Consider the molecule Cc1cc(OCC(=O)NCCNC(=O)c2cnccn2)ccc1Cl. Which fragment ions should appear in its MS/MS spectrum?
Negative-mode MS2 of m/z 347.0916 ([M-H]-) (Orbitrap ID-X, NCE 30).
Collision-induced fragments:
{41.9980, 8%} <CNO->
{100.0035, 8%}
{122.0355, 6%} <C5H4N3O->
{123.0195, 100%} <C5H3N2O2->
{137.0351, 25%}
{140.0267, 7%} <C7H7ClN->
{141.0108, 31%} <C7H6ClO->
{198.0323, 12%} <C9H9ClNO2->
{209.0483, 13%} <C10H10ClN2O->
{223.0641, 2%} <C11H12ClN2O->
{246.0439, 7%}
{289.0862, 52%} <C14H14ClN4O->
